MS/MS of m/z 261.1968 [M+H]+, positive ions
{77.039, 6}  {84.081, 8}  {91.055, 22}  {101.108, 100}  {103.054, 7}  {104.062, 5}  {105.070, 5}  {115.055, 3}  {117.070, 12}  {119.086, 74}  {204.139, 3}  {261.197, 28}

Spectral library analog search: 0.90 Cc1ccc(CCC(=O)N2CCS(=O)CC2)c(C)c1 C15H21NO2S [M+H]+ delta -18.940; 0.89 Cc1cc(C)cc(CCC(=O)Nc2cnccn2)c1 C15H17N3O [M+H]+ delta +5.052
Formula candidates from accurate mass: C13H25FN2O2 (-1.9 ppm), C16H24N2O (+2.5 ppm), C14H29O2P (-3.8 ppm), C9H21FN8 (+8.5 ppm); 5 CHNOPSFCl formulas within 10 ppm
Formula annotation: C16H24N2O
Any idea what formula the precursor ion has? C16H25N2O+
Fragment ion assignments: 119.086 C9H11+; 117.070 C9H9+; 105.070 C8H9+; 103.054 C8H7+; 101.108 C5H13N2+; 91.055 C7H7+; 84.081 C5H10N+; 77.039 C6H5+
Which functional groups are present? amide, secondary amine, benzene ring, piperazine
Structure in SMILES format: Cc1ccccc1C(C)CC(=O)N1CCNCC1C
MS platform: Bruker timsTOF Pro 2
CE: stepped 20/40/60 eV
CCS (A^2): 158.8
